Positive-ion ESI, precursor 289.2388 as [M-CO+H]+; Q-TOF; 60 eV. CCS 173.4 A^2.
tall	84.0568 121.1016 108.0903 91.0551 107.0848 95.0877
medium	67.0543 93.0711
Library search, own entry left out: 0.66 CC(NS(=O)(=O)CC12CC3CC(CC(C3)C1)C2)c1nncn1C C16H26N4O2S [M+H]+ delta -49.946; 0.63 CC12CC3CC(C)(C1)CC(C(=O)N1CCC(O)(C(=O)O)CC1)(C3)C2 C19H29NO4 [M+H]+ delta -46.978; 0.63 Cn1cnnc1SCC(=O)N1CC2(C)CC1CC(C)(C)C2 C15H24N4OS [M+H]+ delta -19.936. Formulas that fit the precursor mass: C18H28N4O (+0.4 ppm), C8H26F2N10O (+1.7 ppm), C17H32O5 (+4.6 ppm), C16H33N2O2P (-4.8 ppm), C17H33ClN2O (-5.4 ppm); 10 CHNOPSFCl formulas within 10 ppm. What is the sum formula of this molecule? C18H28N4O. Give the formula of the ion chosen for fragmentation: C17H29N4+. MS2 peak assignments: 121.1016 C9H13+, 107.0848 C8H11+, 84.0568 C3H6N3+. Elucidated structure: CN(Cc1nncn1C)C(=O)C12CC3CC(C)(CC(C)(C3)C1)C2.
